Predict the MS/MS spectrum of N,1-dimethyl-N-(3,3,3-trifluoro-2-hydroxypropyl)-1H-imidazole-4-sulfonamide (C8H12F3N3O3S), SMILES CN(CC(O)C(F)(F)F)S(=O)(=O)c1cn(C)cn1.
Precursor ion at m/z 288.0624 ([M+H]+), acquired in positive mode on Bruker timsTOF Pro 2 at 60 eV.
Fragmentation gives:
MINOR [≤ 5 %]:
124.0368 [C4H5F3N+], 142.0484 [C4H7F3NO+]
MODERATE [5–30 %]:
74.0065, 79.0299, 82.0531 [C4H6N2+], 97.0395, 101.0176, 109.0496, 126.0548
MAJOR [> 30 %]:
81.0453, 145.0069 [C4H5N2O2S+]
